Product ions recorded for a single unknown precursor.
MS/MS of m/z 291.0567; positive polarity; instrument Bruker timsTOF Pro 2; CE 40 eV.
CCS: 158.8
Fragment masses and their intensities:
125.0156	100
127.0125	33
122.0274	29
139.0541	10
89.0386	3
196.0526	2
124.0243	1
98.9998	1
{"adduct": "[M+H]+", "formula": "C11H15ClN2O3S", "smiles": "CS(=O)(=O)NCCNC(=O)Cc1ccccc1Cl"}
